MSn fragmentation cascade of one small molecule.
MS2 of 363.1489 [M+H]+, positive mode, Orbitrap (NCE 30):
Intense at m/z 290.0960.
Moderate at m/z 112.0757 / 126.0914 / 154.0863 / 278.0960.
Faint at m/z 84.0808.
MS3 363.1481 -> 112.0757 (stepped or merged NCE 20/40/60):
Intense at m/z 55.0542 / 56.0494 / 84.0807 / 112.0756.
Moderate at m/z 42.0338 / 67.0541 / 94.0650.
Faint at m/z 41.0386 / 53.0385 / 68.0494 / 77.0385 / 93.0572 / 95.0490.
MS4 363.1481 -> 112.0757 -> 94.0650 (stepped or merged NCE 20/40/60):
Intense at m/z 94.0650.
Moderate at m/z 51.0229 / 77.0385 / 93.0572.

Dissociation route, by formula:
C17H23N4O3S+ -(C11H13N3O2S)-> C6H10NO+ -(H2O)-> C6H8N+
Formula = C17H22N4O3S
Smiles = O=C(CC)NCc1ccc(-c2noc(C3CCN(C(C)=O)CC3)n2)s1
Name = N-({5-[5-(1-ACETYLPIPERIDIN-4-YL)-1,2,4-OXADIAZOL-3-YL]THIOPHEN-2-YL}METHYL)PROPANAMIDE
